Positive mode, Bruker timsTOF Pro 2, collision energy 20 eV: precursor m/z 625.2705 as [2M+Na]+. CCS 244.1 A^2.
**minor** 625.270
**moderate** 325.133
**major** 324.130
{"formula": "C14H18F3N3O"}
